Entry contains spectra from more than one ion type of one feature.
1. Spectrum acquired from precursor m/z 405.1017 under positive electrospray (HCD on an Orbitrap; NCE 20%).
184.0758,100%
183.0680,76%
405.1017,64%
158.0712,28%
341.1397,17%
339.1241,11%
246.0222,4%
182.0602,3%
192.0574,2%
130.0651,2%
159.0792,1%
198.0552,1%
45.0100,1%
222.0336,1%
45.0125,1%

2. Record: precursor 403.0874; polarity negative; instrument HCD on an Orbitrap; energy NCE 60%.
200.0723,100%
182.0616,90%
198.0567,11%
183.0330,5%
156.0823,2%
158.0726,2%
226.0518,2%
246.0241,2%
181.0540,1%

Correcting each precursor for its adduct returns 404.0944 from 405.1017 as [M+H]+, 404.0947 from 403.0874 as [M-H]-.
FORMULA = C21H16N4O3S
FRAGMENTS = from the [M+H]+ precursor, 246.0222 C12H8NO3S+; 184.0758 C12H10NO+; 183.0680 C12H9NO+; 158.0712 C9H8N3+
SMILES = CN1C(=O)c2cccc3c(S(=O)(=O)Nc4cc(-c5ccccc5)[nH]n4)ccc1c23
